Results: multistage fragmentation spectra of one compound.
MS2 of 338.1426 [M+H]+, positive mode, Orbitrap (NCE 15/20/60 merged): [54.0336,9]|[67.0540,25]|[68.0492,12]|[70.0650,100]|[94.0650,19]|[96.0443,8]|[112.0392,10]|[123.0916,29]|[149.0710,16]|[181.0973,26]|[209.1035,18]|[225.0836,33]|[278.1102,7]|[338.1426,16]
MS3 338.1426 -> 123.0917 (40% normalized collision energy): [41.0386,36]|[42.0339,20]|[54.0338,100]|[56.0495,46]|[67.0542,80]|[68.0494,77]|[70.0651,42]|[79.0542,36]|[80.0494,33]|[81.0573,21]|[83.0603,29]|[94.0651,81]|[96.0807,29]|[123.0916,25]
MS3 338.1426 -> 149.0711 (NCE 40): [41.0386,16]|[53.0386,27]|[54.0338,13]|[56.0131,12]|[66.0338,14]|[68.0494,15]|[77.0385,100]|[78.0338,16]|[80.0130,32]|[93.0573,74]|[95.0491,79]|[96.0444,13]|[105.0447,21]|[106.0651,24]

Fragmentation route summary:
C15H18F2N5O2+ -(C7H9F2N3O)-> C8H9N2O+
{"formula": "C15H17F2N5O2", "smiles": "COCc1cn(C2CCN(C(=O)Nc3c(F)cccc3F)C2)nn1"}
